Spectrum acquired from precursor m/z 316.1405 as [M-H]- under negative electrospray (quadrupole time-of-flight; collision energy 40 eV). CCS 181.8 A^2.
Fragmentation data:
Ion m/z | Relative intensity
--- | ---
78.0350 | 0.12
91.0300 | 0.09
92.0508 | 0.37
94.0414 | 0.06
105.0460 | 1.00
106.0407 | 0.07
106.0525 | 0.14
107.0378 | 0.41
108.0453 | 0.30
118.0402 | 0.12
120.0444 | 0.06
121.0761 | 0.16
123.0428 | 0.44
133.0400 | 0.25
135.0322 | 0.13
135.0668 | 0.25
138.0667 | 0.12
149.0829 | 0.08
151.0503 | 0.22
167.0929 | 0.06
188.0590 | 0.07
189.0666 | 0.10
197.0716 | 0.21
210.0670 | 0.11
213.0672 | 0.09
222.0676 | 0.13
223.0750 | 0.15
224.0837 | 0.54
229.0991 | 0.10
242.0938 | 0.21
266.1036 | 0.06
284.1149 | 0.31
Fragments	284.1149 C14H14N5O2-; 108.0453 C6H6NO-; 107.0378 C4H3N4-; 105.0460 C6H5N2-; 92.0508 C6H6N-
Neutral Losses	CH4O (methanol) to 284.1149
Formula	C15H19N5O3
Groups	amide, methoxy, pyridine, pyrrolidine
Smiles	COc1nc(C)ccc1C(=O)N1CC(OC)C(c2c[nH]nn2)C1
